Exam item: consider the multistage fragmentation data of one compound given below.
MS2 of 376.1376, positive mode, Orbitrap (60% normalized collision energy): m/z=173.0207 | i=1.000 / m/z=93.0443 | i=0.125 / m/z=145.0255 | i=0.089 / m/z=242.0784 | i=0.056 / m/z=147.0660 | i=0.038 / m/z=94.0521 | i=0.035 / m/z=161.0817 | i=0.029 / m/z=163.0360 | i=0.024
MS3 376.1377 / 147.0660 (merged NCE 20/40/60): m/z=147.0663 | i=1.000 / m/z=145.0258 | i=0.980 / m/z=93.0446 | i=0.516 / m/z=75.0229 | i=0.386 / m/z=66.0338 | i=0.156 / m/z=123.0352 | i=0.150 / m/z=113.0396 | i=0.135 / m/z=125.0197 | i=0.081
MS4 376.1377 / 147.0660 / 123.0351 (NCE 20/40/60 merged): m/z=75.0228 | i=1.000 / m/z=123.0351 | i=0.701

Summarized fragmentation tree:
C18H17F3N5O+, minus C11H10F3NO gives C7H7N4+
What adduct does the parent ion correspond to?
[M+H]+
What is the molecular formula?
C18H16F3N5O
Can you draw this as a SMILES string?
C1CN(c2nnc3ccccn23)CCN1C(=O)c1ccc(C(F)(F)F)cc1
What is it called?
1-{[1,2,4]TRIAZOLO[4,3-A]PYRIDIN-3-YL}-4-[4-(TRIFLUOROMETHYL)BENZOYL]PIPERAZINE
